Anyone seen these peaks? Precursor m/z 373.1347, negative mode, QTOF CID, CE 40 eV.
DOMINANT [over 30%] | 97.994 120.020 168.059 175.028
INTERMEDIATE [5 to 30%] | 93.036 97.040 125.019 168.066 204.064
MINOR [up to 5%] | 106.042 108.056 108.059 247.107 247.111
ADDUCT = [M-H]-
FORMULA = C18H22N4O3S
SMILES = CCOc1ccc(C(=O)NCC(=O)N2CCN(c3nccs3)CC2)cc1
